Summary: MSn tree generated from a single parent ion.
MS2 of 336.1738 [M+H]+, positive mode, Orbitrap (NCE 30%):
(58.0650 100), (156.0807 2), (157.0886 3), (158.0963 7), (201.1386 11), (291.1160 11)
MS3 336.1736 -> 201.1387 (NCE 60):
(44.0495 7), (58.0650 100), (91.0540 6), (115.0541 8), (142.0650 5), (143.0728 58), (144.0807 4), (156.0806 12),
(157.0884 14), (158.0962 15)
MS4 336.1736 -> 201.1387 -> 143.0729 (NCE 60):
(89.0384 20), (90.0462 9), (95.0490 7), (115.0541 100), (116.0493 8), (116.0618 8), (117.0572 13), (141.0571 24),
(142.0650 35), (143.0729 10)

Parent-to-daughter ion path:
C17H26N3O2S+ -(C4H9NO2S)-> C13H17N2+ -(C3H8N)-> C10H9N+
FORMULA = C17H25N3O2S
SMILES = CN(C)CCc1c[nH]c2ccc(CS(=O)(=O)N3CCCC3)cc12
NAME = Almotriptan
